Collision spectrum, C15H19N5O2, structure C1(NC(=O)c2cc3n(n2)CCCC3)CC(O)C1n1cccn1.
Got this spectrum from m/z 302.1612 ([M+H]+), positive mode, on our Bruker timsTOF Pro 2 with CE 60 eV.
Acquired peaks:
77.039	13
79.019	8
91.055	8
149.072	100
